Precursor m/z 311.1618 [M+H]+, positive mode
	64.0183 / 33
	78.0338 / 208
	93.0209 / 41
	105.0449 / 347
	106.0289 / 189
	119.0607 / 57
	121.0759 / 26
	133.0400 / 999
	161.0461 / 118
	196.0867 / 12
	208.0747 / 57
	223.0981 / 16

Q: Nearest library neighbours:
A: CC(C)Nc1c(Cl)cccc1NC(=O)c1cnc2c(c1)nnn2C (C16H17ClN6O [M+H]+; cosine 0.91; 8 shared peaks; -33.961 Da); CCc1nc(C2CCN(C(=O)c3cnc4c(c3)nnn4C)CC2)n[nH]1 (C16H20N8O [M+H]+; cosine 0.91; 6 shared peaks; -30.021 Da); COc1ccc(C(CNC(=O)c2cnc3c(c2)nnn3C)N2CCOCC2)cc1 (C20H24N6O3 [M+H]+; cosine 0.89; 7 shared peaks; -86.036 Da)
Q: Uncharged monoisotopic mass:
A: 310.1542
Q: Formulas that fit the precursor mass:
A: C18H21F3O (+0.2 ppm), C16H18N6O (+1.0 ppm), C8H19F5N6O (+1.5 ppm), C15H22N2O5 (+5.3 ppm), C11H24FN4O3P (-8.0 ppm); 31 CHNOPSFCl formulas within 10 ppm
Q: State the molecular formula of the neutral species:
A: C16H18N6O
Q: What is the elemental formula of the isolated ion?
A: C16H19N6O+
Q: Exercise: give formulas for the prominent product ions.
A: 161.0461 C7H5N4O+, 133.0400 C7H5N2O+, 119.0607 C7H7N2+, 105.0449 C6H5N2+
Q: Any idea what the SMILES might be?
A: CCCNc1ccccc1NC(=O)c1cnc2c(c1)nnn2C
Q: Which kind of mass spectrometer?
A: Bruker timsTOF Pro 2
Q: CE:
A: 40 eV
Q: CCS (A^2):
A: 177.9
